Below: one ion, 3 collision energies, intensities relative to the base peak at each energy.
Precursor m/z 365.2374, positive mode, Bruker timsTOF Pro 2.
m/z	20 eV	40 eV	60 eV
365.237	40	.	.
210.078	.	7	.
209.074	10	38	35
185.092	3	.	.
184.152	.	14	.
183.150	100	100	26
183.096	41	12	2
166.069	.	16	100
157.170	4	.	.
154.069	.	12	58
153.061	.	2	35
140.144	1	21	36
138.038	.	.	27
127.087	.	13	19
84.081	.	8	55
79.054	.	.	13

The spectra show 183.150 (C10H19N2O+) as the strongest signal at low energy, with 166.069 (C9H12NS+) taking its place at high energy.
{"adduct": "[M+H]+", "fragments": "209.074 C10H13N2OS+, 183.150 C10H19N2O+, 183.096 C9H15N2S+, 166.069 C9H12NS+, 154.069 C8H12NS+, 153.061 C8H11NS+, 140.144 C9H18N+, 138.038 C7H8NS+", "formula": "C19H32N4OS", "smiles": "CC(C)CN1CCC(NC(=O)NCCc2nc3c(s2)CCCC3)CC1"}
